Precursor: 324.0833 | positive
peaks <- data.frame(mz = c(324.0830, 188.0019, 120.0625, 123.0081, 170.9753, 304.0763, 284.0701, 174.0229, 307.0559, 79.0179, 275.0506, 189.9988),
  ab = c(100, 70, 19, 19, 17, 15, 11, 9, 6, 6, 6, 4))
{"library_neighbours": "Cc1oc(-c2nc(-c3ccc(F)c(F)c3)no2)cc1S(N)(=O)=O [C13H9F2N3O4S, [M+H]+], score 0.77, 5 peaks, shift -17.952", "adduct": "[M+H]+", "formula": "C11H15F2N3O4S", "name": "N-(4,4-difluoropiperidin-3-yl)-5-methyl-4-sulfamoylfuran-2-carboxamide", "smiles": "Cc1oc(C(=O)NC2CNCCC2(F)F)cc1S(N)(=O)=O", "instrument": "Bruker timsTOF Pro 2", "collision_energy": "20/40/60 eV combined", "ccs": "175.8"}
